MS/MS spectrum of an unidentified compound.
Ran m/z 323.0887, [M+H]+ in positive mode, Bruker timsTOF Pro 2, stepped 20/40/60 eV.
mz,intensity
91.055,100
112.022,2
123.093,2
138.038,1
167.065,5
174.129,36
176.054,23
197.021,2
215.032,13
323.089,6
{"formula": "C15H18N2O2S2", "smiles": "O=S(=O)(Cc1ccccc1)N1CCCCC1c1nccs1"}
